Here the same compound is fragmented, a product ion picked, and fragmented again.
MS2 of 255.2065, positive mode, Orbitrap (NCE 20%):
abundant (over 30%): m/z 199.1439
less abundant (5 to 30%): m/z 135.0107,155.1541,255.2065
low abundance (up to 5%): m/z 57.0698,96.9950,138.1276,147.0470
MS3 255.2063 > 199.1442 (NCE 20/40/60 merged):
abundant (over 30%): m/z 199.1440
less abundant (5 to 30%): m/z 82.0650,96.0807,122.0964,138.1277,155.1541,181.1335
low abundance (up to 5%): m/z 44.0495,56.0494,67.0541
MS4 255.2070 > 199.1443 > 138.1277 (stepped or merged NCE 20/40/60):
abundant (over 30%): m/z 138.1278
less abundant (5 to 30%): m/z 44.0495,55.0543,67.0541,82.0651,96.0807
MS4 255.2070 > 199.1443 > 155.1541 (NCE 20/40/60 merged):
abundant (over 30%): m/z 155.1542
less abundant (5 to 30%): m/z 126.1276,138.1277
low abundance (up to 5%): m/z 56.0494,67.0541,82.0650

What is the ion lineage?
C14H27N2O2+ -(C4H8)-> C10H19N2O2+ -(CH3NO2)-> C9H16N+
C14H27N2O2+ -(C4H8)-> C10H19N2O2+ -(CO2)-> C9H19N2+
1. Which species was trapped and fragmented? [M+H]+
2. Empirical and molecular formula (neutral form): C14H26N2O2
3. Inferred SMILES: C(C)(C)(C)OC(=O)N1CC(CC2CCNCC2)C1
